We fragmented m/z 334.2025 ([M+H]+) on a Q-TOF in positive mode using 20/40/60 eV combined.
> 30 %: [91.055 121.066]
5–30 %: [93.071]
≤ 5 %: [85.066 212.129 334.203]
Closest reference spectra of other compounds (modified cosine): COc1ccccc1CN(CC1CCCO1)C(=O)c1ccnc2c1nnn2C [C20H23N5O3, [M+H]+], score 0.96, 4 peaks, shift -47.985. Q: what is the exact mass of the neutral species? 333.1940. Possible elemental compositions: C19H27NO4 (+3.6 ppm), C9H25F2N7O4 (+4.8 ppm), C20H28FNS (+7.7 ppm), C12H24FN7O3 (+8.3 ppm), C16H29ClFN3O (-9.3 ppm); 21 CHNOPSFCl formulas within 10 ppm. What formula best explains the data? C19H27NO4. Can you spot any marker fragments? 91.055 = benzyl/tropylium. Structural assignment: COc1ccccc1COC1CCN(C(=O)C2OCCC2C)CC1.
